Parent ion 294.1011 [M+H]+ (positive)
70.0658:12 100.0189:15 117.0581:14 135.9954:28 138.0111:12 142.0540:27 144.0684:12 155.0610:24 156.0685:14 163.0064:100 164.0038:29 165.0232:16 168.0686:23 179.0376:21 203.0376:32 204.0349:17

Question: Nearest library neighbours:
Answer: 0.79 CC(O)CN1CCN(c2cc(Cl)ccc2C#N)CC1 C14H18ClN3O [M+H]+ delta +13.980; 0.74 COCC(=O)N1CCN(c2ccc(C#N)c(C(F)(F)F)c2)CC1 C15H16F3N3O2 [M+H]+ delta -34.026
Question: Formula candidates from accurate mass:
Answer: C7H16ClN9S (+0.1 ppm), C14H16ClN3O2 (+2.5 ppm), C7H18F3N5S2 (-6.0 ppm); 38 CHNOPSFCl formulas within 10 ppm
Question: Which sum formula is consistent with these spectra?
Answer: C14H16ClN3O2
Question: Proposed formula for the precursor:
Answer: C14H17ClN3O2+
Question: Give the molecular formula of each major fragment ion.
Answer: 203.0376 C11H8ClN2+, 168.0686 C11H8N2+, 163.0064 C8H4ClN2+, 155.0610 C10H7N2+, 135.9954 C7H3ClN+
Question: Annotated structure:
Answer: COCCN1CCN(c2cc(Cl)ccc2C#N)CC1=O
Question: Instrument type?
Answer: Bruker timsTOF Pro 2
Question: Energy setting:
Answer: 60 eV
Question: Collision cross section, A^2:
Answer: 163.9
